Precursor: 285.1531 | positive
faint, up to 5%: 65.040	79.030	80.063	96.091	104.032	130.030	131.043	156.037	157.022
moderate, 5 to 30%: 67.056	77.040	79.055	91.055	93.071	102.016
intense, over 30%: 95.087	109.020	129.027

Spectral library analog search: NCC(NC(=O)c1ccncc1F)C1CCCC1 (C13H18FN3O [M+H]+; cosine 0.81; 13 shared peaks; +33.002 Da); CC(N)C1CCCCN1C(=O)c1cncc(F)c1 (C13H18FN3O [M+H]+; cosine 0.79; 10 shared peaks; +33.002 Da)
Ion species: [M+H]+
Elemental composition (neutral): C13H18F2N4O
Main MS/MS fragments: 129.027 C5H3F2N2+, 95.087 C7H11+, 67.056 C5H7+
Number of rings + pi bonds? 6
Structural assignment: NC1(CNC(=O)c2cc(C(F)F)ncn2)CCCCC1
Instrument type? Bruker timsTOF Pro 2
Energy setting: 60 eV
Collision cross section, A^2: 168.7
